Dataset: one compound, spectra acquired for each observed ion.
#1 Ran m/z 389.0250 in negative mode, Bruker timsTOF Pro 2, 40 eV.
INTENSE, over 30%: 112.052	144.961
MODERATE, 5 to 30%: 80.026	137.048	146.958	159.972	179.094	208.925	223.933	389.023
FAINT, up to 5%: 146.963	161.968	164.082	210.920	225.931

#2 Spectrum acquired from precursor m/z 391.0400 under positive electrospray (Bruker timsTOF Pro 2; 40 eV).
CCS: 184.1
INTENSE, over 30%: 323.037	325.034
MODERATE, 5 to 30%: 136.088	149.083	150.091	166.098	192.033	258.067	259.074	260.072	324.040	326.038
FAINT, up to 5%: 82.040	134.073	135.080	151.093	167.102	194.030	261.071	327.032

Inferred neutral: 390.0323 from 389.0250 as [M-H]-, 390.0327 from 391.0400 as [M+H]+
formula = C14H16Cl2N4O3S
fragments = from the [M+H]+ precursor, 323.037 C13H12ClN4O2S+, 166.098 C8H12N3O+, 149.083 C7H9N4+, 136.088 C7H10N3+
smiles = COCc1nc2n(n1)CCCC2NS(=O)(=O)c1cc(Cl)ccc1Cl
name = 2,5-dichloro-N-[2-(methoxymethyl)-5H,6H,7H,8H-[1,2,4]triazolo[1,5-a]pyridin-8-yl]benzene-1-sulfonamide
